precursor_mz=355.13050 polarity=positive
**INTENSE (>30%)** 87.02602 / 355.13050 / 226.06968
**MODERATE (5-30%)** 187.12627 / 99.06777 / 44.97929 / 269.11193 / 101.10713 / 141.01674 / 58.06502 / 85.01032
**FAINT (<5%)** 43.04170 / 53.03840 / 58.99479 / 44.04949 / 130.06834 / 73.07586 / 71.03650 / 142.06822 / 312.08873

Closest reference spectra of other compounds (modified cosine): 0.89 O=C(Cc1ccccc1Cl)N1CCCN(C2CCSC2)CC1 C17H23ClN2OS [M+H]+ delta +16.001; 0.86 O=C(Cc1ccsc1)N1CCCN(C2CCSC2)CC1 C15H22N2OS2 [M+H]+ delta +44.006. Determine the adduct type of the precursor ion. [M+H]+. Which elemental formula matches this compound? C17H23FN2OS2. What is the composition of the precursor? C17H24FN2OS2+. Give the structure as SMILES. O=C(CSc1ccc(F)cc1)N1CCCN(C2CCSC2)CC1. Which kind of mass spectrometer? Orbitrap ID-X, MSn scans merged into one pseudo-MS2. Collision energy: NCE 20/30/40/60 merged.
